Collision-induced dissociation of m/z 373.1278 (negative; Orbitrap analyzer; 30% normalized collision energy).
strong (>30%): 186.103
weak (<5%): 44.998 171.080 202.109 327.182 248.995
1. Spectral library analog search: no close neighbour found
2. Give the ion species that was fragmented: [M-H]-
3. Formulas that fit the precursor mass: C17H14N10O (-0.3 ppm), C10H24Cl2N8O3 (+0.6 ppm), C19H17F3N4O (-1.0 ppm), C14H27ClO9 (+1.9 ppm), C16H24ClFN4OS (+2.0 ppm); 52 CHNOPSFCl formulas within 5 ppm
4. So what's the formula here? C19H17F3N4O
5. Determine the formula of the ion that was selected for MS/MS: C19H16F3N4O-
6. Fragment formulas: 186.103 C11H12N3-; 171.080 C10H9N3-
7. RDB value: 12
8. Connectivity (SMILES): Cc1nn(C)c(NC(=O)NCc2cc(F)c(F)c(F)c2)c1-c1ccccc1
